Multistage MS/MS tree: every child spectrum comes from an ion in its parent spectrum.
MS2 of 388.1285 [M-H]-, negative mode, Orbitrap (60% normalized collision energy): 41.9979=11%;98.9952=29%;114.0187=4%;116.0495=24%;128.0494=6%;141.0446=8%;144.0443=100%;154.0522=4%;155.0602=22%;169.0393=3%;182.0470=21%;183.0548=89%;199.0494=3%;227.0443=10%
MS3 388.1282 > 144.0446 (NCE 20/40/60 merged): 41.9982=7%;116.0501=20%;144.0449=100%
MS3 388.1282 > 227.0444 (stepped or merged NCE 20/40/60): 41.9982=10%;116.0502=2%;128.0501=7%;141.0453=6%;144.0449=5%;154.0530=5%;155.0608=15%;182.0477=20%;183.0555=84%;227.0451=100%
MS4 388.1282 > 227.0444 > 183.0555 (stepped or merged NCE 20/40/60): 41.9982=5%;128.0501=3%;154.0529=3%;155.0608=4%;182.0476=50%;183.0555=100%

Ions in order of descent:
C22H18N3O4- -(C13H12N2O3)-> C9H6NO-
C22H18N3O4- -(C10H11NO)-> C12H7N2O3- -(CO2)-> C11H7N2O-
Proposed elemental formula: C22H19N3O4. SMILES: COC(=O)C(Cc1c[nH]c2ccccc12)NC(=O)c1cc(=O)[nH]c2ccccc12.
